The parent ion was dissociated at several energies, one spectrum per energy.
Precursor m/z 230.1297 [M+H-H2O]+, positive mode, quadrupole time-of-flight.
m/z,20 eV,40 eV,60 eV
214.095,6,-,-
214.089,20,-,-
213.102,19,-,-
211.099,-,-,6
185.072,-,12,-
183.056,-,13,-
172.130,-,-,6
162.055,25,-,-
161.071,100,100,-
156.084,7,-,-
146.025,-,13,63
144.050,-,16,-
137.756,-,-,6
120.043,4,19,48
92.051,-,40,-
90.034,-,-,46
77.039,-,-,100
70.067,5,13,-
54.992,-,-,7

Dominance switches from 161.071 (C9H9N2O+) to 77.039 (C6H5+) across the collision energy range.
{"formula": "C13H17N3O2", "smiles": "NC(=O)c1ccccc1NC(=O)CC1(N)CCC1"}
